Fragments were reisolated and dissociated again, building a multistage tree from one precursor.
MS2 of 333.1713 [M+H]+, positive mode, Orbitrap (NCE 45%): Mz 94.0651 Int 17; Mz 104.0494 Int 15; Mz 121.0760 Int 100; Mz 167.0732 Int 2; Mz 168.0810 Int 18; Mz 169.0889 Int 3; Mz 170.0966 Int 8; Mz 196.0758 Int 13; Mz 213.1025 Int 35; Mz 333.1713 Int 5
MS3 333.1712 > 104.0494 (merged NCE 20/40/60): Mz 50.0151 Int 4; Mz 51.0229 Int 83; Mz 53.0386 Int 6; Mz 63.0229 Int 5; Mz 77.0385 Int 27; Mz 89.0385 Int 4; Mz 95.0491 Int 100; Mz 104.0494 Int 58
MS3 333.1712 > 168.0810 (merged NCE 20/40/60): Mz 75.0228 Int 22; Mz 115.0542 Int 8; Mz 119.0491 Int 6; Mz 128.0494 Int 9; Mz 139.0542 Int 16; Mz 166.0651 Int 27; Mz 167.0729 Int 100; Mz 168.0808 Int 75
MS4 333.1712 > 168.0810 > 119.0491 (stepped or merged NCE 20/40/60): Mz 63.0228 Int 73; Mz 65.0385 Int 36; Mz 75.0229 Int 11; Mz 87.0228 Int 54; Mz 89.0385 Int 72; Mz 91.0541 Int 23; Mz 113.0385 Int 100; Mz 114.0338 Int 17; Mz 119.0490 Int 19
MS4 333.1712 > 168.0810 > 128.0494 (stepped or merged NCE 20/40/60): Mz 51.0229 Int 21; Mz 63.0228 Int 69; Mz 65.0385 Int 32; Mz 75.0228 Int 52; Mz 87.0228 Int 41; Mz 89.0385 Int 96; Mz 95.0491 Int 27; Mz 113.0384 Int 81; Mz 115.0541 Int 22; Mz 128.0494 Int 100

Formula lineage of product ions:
C20H21N4O+ -(C13H15N3O)-> C7H6N+
C20H21N4O+ -(C8H11N3O)-> C12H10N+ -(C3H4)-> C9H6N+
1. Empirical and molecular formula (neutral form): C20H20N4O
2. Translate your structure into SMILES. O=C(NC1CCc2nc[nH]c2C1)c1cc(C2CC2)nc2ccccc12
